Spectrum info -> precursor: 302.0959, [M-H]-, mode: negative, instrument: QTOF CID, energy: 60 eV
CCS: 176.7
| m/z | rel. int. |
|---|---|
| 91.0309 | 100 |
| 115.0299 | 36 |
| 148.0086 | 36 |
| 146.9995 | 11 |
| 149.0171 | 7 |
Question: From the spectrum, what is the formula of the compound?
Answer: C15H17N3O2S
Question: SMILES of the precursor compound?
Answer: O=C(c1ccc(-c2cc[nH]n2)s1)N1CCOCC2(CC2)C1
